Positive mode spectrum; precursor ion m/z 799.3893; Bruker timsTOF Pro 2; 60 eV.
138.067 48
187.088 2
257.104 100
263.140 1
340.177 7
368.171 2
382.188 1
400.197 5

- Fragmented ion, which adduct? [2M+H]+
- exact_mass_neutral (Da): 399.1907
- What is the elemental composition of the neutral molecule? C20H25N5O4
- formula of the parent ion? C40H51N10O8+
- Any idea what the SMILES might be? c1ccc(NC(=O)CCc2cn(C)nn2)cc1C(=O)N1CCCCC1C(=O)OC
- Record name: methyl 1-{3-[3-(1-methyl-1H-1,2,3-triazol-4-yl)propanamido]benzoyl}piperidine-2-carboxylate
